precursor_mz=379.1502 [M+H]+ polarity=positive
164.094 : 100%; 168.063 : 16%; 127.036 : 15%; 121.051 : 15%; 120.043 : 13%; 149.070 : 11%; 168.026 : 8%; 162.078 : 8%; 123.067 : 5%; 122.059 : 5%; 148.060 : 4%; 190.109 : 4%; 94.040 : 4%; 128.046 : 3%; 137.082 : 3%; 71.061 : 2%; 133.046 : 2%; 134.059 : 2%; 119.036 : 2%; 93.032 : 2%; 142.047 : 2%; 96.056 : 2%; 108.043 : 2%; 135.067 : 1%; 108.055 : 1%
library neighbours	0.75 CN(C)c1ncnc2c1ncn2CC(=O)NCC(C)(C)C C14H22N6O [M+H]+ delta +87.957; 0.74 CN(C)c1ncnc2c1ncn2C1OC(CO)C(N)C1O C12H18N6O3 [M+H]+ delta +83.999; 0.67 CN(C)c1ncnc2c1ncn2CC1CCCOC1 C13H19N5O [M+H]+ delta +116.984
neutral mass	378.1416
formula	C17H17F3N6O
smiles	n1cnc2c(ncn2C(C)C(=O)Nc2ccccc2C(F)(F)F)c1N(C)C
name	2-[6-(dimethylamino)-9H-purin-9-yl]-N-[2-(trifluoromethyl)phenyl]propanamide
instrument	Bruker timsTOF Pro 2
collision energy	60 eV
ccs	183.2
